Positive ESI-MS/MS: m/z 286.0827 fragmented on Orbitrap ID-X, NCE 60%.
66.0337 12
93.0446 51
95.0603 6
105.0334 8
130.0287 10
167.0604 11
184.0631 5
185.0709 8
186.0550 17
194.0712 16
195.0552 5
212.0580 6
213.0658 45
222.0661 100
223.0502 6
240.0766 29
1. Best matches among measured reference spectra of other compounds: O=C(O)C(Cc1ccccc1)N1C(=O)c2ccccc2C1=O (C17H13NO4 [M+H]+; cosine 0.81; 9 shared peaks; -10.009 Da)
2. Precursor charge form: [M+H]+
3. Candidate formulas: C14H11N3O4 (+1.6 ppm), C10H18F2NO2PS (-3.4 ppm), C10H15F3NO3P (+4.4 ppm); 17 CHNOPSFCl formulas within 5 ppm
4. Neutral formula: C14H11N3O4
5. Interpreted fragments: 240.0766 C13H10N3O2+; 222.0661 C13H8N3O+; 194.0712 C12H8N3+; 186.0550 C11H8NO2+; 93.0446 C5H5N2+
6. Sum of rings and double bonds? 11
7. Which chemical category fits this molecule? Carboxylic acids and derivatives / Amino acids, peptides, and analogues
8. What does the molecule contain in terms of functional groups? carboxylic acid; imide; benzene ring; imidazole
9. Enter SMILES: O=C(O)C(Cc1cnc[nH]1)N1C(=O)c2ccccc2C1=O
10. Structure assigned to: phathalic-anhydride L-histidine
